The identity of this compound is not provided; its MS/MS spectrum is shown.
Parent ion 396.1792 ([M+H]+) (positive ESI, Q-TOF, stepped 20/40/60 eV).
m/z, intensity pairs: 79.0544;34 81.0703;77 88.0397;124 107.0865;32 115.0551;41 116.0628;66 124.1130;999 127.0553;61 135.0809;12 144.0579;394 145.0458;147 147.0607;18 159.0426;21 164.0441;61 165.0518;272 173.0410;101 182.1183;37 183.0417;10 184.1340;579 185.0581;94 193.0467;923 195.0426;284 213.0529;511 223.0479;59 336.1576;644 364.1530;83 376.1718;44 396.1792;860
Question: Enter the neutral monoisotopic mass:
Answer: 395.1708
Question: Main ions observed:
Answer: 336.1576 C19H21F3NO+; 184.1340 C10H18NO2+; 124.1130 C8H14N+
Question: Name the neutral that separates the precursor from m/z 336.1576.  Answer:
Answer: C2H4O2
Question: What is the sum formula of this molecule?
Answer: C21H24F3NO3
Question: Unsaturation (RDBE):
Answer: 9
Question: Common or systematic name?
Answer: methyl 1-{2-[2-(trifluoromethyl)phenyl]cyclopropanecarbonyl}-octahydro-1H-indole-2-carboxylate
Question: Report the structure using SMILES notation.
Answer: COC(=O)C1CC2CCCCC2N1C(=O)C1CC1c1ccccc1C(F)(F)F
